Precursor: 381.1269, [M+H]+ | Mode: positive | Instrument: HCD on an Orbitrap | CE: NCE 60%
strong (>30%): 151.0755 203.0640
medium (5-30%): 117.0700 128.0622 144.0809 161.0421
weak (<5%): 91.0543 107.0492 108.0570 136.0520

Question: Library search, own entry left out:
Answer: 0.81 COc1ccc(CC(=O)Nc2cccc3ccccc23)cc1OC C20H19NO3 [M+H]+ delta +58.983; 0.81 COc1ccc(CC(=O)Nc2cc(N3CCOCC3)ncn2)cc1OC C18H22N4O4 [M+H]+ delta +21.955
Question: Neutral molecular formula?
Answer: C21H20N2O3S
Question: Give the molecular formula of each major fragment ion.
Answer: 203.0640 C11H11N2S+; 151.0755 C9H11O2+
Question: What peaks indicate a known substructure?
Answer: 107.0492 = hydroxybenzyl
Question: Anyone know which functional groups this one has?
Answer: amide, methoxy, benzene ring, thiazole
Question: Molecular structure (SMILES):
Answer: C(C(=O)Nc1nc2c(s1)CCc1ccccc1-2)c1ccc(OC)c(OC)c1
